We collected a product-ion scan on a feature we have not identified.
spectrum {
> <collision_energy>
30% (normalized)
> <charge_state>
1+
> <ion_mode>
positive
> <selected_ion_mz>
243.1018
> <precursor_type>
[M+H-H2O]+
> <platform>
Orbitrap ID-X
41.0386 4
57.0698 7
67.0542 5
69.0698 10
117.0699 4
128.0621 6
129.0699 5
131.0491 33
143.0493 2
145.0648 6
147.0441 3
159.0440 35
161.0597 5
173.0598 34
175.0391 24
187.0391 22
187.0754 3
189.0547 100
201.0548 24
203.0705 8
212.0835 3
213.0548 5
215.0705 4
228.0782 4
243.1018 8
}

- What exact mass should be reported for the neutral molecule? 260.1049
- Molecular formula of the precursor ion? C15H15O3+
- Fragment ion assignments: 201.0548 C12H9O3+; 189.0547 C11H9O3+; 173.0598 C11H9O2+; 159.0440 C10H7O2+; 131.0491 C9H7O+
- Which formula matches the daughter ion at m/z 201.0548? C12H9O3+
- To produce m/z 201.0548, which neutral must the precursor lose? C3H6
- Diagnostic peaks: 69.0698 = prenyl cation
- Identify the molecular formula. C15H16O4
- What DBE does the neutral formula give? 8
- Likely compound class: Phenylpropanoids and polyketides / Coumarins and derivatives
- NPClassifier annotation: Shikimates and Phenylpropanoids; Coumarins; Simple coumarins
- Groups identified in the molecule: alcohol, methoxy, benzene ring
- Translate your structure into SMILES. COc1ccc2ccc(=O)oc2c1CC=C(C)CO
- Name: Micromarin F
